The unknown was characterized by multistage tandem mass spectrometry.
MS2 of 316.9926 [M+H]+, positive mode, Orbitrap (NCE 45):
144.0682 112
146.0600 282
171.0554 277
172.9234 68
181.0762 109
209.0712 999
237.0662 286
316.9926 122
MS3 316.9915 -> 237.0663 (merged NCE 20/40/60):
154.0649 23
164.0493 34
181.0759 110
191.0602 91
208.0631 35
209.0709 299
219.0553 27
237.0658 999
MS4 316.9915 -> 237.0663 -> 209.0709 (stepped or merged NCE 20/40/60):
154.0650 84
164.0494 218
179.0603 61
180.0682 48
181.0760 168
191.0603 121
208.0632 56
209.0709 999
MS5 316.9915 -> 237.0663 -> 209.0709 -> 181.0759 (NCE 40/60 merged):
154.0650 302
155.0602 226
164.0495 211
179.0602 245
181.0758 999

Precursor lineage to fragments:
C14H10BrN2O2+ -(BrH)-> C14H9N2O2+ -(CO)-> C13H9N2O+ -(CO)-> C12H9N2+
{"formula": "C14H9BrN2O2", "smiles": "O=C(Nc1cccc2ncccc12)c1ccc(Br)o1"}
